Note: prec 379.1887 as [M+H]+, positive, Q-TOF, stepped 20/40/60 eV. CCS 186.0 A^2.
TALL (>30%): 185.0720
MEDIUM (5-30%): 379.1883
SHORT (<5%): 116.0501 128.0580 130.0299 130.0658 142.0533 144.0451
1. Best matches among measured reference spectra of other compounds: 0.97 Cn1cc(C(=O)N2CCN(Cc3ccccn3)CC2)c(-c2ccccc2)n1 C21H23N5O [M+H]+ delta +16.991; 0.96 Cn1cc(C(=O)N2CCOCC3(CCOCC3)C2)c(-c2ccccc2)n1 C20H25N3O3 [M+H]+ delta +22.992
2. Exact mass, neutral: 378.1804
3. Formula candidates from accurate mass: C20H22N6O2 (+2.6 ppm), C14H29F3N2O4S (+3.7 ppm), C19H26N2O6 (+6.2 ppm), C16H30ClF3O4 (+7.8 ppm); 82 CHNOPSFCl formulas within 10 ppm
4. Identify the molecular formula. C20H22N6O2
5. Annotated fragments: 185.0720 C11H9N2O+; 142.0533 C9H6N2+
6. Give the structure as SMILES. COc1ccnc(N2CCN(C(=O)c3cn(C)nc3-c3ccccc3)CC2)n1
